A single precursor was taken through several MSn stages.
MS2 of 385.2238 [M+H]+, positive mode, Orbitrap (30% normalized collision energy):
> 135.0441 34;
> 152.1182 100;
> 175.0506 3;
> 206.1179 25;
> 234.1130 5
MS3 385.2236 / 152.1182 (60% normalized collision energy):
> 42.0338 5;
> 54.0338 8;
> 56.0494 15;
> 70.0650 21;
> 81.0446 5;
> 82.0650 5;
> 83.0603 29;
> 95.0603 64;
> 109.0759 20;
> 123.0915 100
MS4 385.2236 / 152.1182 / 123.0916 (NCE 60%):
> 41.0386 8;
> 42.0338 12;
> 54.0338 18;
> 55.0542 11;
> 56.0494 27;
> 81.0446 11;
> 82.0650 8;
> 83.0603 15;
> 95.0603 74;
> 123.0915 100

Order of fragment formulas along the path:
C21H29N4O3+, minus C13H15NO3 gives C8H14N3+, minus CH3N gives C7H11N2+
1. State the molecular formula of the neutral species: C21H28N4O3
2. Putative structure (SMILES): COc1ccccc1C(=O)NC(C(=O)N1CCC(c2nccn2C)C1)C(C)C
